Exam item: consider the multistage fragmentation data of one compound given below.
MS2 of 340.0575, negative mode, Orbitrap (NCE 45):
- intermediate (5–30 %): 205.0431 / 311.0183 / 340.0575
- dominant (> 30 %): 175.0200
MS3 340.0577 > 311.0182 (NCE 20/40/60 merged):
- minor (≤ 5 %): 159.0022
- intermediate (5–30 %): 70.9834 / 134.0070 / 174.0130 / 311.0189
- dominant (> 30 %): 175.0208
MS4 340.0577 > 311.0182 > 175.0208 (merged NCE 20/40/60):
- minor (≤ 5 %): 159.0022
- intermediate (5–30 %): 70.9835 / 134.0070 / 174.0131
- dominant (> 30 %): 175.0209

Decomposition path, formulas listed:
C17H14N3OS2- -(C2H5)-> C15H9N3OS2- -(C7H4OS)-> C8H5N3S-
{"adduct": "[M-H]-", "formula": "C17H15N3OS2", "smiles": "c1ncccc1-c1csc(NC(=O)c2ccc(SCC)cc2)n1"}
